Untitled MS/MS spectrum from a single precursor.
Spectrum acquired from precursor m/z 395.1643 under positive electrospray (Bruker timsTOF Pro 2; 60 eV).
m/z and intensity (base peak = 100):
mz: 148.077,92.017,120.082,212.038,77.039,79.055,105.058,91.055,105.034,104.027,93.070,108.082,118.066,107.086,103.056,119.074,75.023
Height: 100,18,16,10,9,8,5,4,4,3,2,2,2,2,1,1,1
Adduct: [M+H]+. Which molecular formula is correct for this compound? C19H26N2O5S. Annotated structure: COC(=O)C1CC2CCCCC2N1C(=O)c1ccc(S(=O)(=O)N(C)C)cc1.
